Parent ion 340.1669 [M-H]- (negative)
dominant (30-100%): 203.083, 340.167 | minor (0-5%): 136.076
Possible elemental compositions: C19H23N3O3 (+0.7 ppm), C17H28NO4P (-4.2 ppm), C14H32ClN3S2 (+4.6 ppm), C18H28ClNO3 (-4.7 ppm), C13H28ClN3O5 (+7.1 ppm); 43 CHNOPSFCl formulas within 10 ppm
Top-ranked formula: C19H23N3O3
Propose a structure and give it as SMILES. Cc1noc(C)c1C(C)(C)NC(=O)c1ccc(N2CCCC2=O)cc1
What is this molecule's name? N-[2-(3,5-dimethyl-1,2-oxazol-4-yl)propan-2-yl]-4-(2-oxopyrrolidin-1-yl)benzamide
MS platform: Bruker timsTOF Pro 2
Which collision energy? 20/40/60 eV combined
CCS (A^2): 192.4
